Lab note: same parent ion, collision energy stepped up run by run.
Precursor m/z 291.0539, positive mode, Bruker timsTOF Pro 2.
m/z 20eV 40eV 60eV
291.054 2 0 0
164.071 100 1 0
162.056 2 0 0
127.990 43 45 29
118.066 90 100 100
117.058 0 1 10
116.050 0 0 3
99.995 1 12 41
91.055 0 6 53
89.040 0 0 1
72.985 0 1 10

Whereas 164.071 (C9H10NO2+) is the most intense fragment under gentle conditions, 118.066 (C8H8N+) prevails under harsh ones.
ADDUCT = [M+H]+
FRAGMENTS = 164.071 C9H10NO2+; 127.990 C5H3ClNO+; 118.066 C8H8N+; 117.058 C8H7N+; 99.995 C4H3ClN+; 91.055 C7H7+
FORMULA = C14H11ClN2O3
NAME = 1-(4-chloro-1H-pyrrole-2-carbonyl)-2,3-dihydro-1H-indole-3-carboxylic acid
SMILES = O=C(O)C1CN(C(=O)c2cc(Cl)c[nH]2)c2ccccc21
